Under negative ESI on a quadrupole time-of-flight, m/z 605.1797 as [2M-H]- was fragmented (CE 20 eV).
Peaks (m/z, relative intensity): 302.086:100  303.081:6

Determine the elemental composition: C16H17NO3S. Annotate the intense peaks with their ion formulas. 302.086 C16H16NO3S-.
